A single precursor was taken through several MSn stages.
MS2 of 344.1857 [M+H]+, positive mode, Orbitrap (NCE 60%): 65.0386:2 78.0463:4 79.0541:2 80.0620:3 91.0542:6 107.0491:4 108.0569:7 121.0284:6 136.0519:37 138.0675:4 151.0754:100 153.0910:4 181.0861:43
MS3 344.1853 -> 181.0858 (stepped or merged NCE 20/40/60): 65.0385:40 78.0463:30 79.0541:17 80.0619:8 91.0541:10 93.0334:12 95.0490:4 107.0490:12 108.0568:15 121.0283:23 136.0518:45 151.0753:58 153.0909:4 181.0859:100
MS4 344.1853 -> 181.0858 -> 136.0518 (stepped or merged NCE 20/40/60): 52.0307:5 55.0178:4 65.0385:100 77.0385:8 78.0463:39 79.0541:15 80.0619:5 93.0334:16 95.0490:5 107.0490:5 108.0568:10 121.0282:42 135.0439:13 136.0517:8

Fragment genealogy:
C20H26NO4+ -(C10H13NO)-> C10H13O3+ -(C2H5O)-> C8H8O2+
Molecular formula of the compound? C20H25NO4
Canonical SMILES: c1(OC)cc(OC)c(CNCC2OCCc3ccccc32)cc1OC
